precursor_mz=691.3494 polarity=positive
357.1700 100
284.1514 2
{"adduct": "[2M+Na]+", "formula": "C20H22N4O", "name": "7-{[4-(benzyloxy)phenyl]methyl}-3-methyl-5H,6H,7H,8H-[1,2,4]triazolo[4,3-a]pyrazine", "smiles": "Cc1nnc2n1CCN(Cc1ccc(OCc3ccccc3)cc1)C2", "instrument": "Bruker timsTOF Pro 2", "collision_energy": "40 eV", "ccs": "272.2"}
